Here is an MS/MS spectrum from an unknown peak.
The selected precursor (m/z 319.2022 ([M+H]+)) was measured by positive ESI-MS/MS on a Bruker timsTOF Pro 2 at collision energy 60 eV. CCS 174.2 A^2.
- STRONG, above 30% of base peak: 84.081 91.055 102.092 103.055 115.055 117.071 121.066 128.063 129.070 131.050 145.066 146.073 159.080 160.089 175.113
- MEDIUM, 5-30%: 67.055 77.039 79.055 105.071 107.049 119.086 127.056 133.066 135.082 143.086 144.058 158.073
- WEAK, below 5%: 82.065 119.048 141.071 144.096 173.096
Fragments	160.089 C11H12O+; 146.073 C10H10O+; 145.066 C10H9O+; 102.092 C5H12NO+; 84.081 C5H10N+
Diagnostic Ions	91.055 = benzyl/tropylium
Formula	C18H26N2O3
Groups	alcohol, methoxy, urea, benzene ring
Smiles	COc1ccc2c(c1)CCCC2CNC(=O)N(CCO)C1CC1
